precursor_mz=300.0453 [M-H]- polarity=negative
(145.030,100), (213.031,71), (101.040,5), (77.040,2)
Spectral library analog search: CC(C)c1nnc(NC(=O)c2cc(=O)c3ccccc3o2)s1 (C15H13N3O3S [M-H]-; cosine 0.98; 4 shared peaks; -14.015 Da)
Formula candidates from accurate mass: C14H11N3O3S (+1.5 ppm), C17H7F4N (+3.7 ppm), C15H4FN7 (+4.5 ppm); 53 CHNOPSFCl formulas within 10 ppm
State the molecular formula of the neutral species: C14H11N3O3S
Fragment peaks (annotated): 145.030 C9H5O2-; 101.040 C8H5-
What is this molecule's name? N-(5-ethyl-1,3,4-thiadiazol-2-yl)-4-oxo-4H-chromene-2-carboxamide
Translate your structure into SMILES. c1(NC(=O)c2cc(=O)c3ccccc3o2)nnc(CC)s1
Which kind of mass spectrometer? Bruker timsTOF Pro 2
CE: 40 eV
Collision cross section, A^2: 171.1
